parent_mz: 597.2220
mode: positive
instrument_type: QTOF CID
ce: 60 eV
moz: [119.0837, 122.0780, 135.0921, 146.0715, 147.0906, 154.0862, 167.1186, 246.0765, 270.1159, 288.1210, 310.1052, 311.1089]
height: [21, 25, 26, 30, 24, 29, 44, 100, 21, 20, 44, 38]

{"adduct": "[2M+Na]+", "formula": "C16H17NO4", "rdbe": "9", "smiles": "CC(C)c1ccc(N(C)C(=O)c2ccc(C(=O)O)o2)cc1", "name": "5-{methyl[4-(propan-2-yl)phenyl]carbamoyl}furan-2-carboxylic acid"}
